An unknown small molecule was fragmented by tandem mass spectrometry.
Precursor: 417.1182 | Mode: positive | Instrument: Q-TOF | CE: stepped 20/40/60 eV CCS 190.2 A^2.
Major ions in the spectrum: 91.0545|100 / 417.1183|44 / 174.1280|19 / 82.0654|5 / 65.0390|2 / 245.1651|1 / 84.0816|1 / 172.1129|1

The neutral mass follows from [M+H]+ as 417.1182 - 1.0073 = 416.1109 Da.
Elemental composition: C21H25BrN2O2, +2.4 ppm, RDBE 10.
Proposed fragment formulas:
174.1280 C12H16N+, loss of C9H10BrNO2
91.0545 C7H7+, loss of C14H19BrN2O2; benzyl/tropylium
82.0654 C5H8N+, loss of C16H18BrNO2
Match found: C21H25BrN2O2 / O=C(CCOc1ccc(Br)cc1)NC1CCN(Cc2ccccc2)CC1
